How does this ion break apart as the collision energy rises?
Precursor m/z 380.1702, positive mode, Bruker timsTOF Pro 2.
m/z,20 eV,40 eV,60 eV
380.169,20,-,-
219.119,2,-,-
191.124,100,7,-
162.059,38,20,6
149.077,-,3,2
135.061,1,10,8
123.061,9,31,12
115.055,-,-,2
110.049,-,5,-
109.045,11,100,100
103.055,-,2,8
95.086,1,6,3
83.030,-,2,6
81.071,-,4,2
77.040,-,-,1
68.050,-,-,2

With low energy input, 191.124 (C13H16F+) is the prominent product ion; with high energy input, 109.045 (C7H6F+) is.
Adduct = [M+H]+
Fragments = 191.124 C13H16F+, 162.059 C6H12NO2S+, 135.061 C9H8F+, 123.061 C8H8F+, 109.045 C7H6F+
Formula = C20H26FNO3S
Smiles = O=C(N1CC2CCS(=O)(=O)C2C1)C1(Cc2cccc(F)c2)CCCCC1
